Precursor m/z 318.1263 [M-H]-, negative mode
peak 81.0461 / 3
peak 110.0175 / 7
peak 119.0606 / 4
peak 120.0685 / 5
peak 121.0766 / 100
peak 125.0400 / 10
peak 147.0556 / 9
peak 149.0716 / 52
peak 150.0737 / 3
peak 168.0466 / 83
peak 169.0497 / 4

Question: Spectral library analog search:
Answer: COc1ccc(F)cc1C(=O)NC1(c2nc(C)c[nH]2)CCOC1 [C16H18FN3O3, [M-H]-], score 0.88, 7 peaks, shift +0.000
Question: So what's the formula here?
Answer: C16H18FN3O3
Question: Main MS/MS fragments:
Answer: 168.0466 C8H7FNO2-; 149.0716 C8H9N2O-; 121.0766 C7H9N2-
Question: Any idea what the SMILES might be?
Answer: COc1cc(C(=O)NC2(c3nc(C)c[nH]3)CCOC2)ccc1F
Question: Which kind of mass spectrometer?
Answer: Bruker timsTOF Pro 2
Question: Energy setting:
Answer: 40 eV
Question: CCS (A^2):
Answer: 178.2
